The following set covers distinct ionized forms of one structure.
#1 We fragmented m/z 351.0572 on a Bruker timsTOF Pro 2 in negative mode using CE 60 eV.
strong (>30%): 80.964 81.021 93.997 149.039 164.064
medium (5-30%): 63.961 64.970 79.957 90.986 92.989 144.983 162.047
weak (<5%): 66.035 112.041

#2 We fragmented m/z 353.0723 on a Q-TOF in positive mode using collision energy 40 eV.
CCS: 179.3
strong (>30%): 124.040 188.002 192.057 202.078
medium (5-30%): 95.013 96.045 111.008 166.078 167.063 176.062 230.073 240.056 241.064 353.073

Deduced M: 352.0645 from 351.0572 as [M-H]-, 352.0650 from 353.0723 as [M+H]+.
From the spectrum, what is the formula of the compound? C14H13FN4O4S
Identify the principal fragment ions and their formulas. from the [M-H]- precursor, 164.064 C8H7FN3-; 162.047 C8H5FN3-; 93.997 CH4NO2S-; 64.970 HO2S-; 63.961 O2S-
Enter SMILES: CNS(=O)(=O)c1ccc(C(=O)Nc2nc3cc(F)ccc3n2C)o1
